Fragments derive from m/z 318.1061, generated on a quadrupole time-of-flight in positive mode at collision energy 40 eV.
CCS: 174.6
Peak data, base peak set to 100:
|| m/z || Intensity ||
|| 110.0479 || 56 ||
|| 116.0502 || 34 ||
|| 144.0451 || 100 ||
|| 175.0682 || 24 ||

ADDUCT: [M+H]+
FORMULA: C16H13F2N3O2
SMILES: c1ccc(NC(=O)c2cccc3cc[nH]c23)c(OCC(F)F)n1
